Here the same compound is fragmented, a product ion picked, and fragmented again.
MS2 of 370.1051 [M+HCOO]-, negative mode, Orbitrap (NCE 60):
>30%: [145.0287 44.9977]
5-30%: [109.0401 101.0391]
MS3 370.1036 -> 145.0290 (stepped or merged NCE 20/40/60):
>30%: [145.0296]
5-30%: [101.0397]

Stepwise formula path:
C18H16N3O6- -(C9H11N3O4)-> C9H5O2-
Candidate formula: C17H15N3O4
Structure, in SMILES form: Cc1ccc(=O)n(CCNC(=O)c2cc(=O)c3ccccc3o2)n1
